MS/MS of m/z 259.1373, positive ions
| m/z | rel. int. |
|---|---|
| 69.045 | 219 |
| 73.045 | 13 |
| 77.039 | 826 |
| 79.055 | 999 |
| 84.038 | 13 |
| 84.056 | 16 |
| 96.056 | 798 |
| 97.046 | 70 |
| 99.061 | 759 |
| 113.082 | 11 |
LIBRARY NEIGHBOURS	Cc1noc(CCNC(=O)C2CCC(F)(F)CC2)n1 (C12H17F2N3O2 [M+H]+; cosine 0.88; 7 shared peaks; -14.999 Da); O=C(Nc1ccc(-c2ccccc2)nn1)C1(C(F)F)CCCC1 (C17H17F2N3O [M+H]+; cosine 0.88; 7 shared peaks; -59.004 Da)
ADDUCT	[M+H]+
NEUTRAL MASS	258.1292
FORMULA	C11H16F2N4O
FRAGMENTS	99.061 C6H8F+; 96.056 C4H6N3+; 79.055 C6H7+; 77.039 C6H5+
NAME	4,4-difluoro-N-[(1-methyl-1H-1,2,4-triazol-3-yl)methyl]cyclohexane-1-carboxamide
SMILES	Cn1cnc(CNC(=O)C2CCC(F)(F)CC2)n1
INSTRUMENT	Bruker timsTOF Pro 2
COLLISION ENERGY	60 eV
CCS	160.9
